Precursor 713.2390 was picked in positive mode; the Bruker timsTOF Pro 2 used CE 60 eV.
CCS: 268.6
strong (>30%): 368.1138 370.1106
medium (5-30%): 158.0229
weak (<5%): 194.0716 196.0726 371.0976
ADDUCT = [2M+Na]+
NEUTRAL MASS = 345.1244
FORMULA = C18H20ClN3O2
RDBE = 10
SMILES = O=C(Cn1ccccc1=O)NC1CCCN(c2ccccc2Cl)C1
